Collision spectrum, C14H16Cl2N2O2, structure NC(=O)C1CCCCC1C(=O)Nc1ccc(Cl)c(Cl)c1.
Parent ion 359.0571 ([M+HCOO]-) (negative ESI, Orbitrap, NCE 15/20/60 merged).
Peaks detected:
# m/e,Relative intensity
123.9959,4
152.0715,100
159.9725,97
313.0504,95
